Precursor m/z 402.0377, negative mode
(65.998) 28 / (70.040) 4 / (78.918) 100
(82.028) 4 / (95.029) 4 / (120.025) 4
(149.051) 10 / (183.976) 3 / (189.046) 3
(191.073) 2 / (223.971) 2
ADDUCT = [M-H]-
FORMULA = C17H15BrFN5O
PRECURSOR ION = C17H14BrFN5O-
GROUPS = amide, benzene ring, aryl fluoride, aryl bromide
SMILES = c1(C(=O)Nc2ccc(C)cc2Br)nnn(Cc2ccc(F)cc2)c1N
INSTRUMENT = Orbitrap ID-X
COLLISION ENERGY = NCE 60%
